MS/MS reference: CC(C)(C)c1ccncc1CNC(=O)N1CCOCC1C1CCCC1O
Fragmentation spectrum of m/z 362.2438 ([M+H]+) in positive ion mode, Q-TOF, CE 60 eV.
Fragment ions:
• m/z:86.0609; y:611; id:C4H8NO+
• m/z:107.0736; y:436; id:C7H9N+
• m/z:119.0607; y:336; id:C7H7N2+
• m/z:132.0815; y:620; id:C9H10N+
• m/z:133.0765; y:999
• m/z:148.1094; y:325
• m/z:154.1231; y:271; id:C9H16NO+
• m/z:191.1185; y:959; id:C11H15N2O+
